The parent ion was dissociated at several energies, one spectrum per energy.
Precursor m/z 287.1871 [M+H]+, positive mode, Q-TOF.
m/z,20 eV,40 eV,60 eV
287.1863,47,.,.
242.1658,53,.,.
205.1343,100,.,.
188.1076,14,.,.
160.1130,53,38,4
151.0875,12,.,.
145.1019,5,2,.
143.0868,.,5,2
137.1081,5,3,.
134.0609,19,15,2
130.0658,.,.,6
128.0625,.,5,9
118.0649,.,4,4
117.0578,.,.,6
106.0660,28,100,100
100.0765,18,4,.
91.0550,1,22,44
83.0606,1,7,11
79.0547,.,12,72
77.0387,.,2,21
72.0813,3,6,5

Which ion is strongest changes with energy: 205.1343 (C12H17N2O+) at the low end, 106.0660 (C7H8N+) at the high end.
1. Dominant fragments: 242.1658 C15H20N3+, 205.1343 C12H17N2O+, 188.1076 C12H14NO+, 160.1130 C11H14N+, 151.0875 C8H11N2O+, 134.0609 C8H8NO+, 106.0660 C7H8N+, 91.0550 C7H7+
2. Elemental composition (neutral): C16H22N4O
3. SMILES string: NC(=O)C(NC(C)C(C)n1cc(C)cn1)c1ccccc1
